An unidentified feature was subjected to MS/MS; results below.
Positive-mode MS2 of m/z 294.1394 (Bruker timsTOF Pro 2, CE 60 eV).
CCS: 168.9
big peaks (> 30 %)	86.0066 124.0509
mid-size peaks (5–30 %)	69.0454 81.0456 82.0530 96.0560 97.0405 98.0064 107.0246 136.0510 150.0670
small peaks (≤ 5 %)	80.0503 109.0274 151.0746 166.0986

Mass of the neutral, [M+H]+ basis: 294.1394 - 1.0073 = 293.1321 Da
Of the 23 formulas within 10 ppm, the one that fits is C13H19N5OS (+3.7 ppm, RDBE 7).
Fragment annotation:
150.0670 C7H8N3O+, loss of C6H12N2S
124.0509 C5H6N3O+, loss of C8H14N2S
107.0246 C5H3N2O+, loss of C8H17N3S
98.0064 C4H4NS+, loss of C9H16N4O
96.0560 C4H6N3+, loss of C9H14N2OS
86.0066 C3H4NS+, loss of C10H16N4O
82.0530 C4H6N2+, loss of C9H14N3OS
81.0456 C4H5N2+, loss of C9H15N3OS
69.0454 C3H5N2+, loss of C10H15N3OS
Suggested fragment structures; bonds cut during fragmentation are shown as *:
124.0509 *C(=O)Nc1cn(C)nc1*
98.0064 *Cc1nccs1
96.0560 *Nc1cn(C)nc1*
86.0066 *c1nccs1
The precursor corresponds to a C13H19N5OS species with structure CC(C)c1nn(C)cc1NC(=O)N(C)Cc1nccs1.
